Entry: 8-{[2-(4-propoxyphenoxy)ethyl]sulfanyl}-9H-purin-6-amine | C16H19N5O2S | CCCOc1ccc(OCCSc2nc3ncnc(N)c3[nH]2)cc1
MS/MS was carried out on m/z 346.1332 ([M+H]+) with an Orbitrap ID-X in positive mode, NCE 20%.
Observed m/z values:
1) (166.018 6)
2) (194.050 22)
3) (318.102 3)
4) (346.133 100)
